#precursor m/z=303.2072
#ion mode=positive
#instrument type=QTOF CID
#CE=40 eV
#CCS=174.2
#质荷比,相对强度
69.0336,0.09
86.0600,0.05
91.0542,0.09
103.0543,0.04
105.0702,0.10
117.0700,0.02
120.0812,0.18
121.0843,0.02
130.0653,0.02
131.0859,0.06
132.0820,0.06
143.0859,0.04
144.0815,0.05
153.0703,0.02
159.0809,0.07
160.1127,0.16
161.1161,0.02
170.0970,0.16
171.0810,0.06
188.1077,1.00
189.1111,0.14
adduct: [M+H]+
neutral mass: 302.1994
precursor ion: C18H27N2O2+
fragments: 188.1077 C12H14NO+; 170.0970 C12H12N+; 120.0812 C8H10N+
diagnostic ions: 91.0542 = benzyl/tropylium
formula: C18H26N2O2
rdbe: 7
groups: lactam; secondary amine; benzene ring
smiles: O=C1CCCN1CC(NCC1CCCCO1)c1ccccc1
